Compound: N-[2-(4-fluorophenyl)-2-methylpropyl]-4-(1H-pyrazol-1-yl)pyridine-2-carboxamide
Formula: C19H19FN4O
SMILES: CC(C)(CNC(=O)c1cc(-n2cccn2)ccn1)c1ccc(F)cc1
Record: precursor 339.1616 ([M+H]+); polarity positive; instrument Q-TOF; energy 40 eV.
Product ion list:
high, above 30% of base peak	109.0454 [C7H6F+]; 144.0564
mid, 5-30%	123.0612 [C8H8F+]; 162.0673; 171.0674; 172.0528 [C9H6N3O+]; 189.0778 [C9H9N4O+]
Collision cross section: 178.7
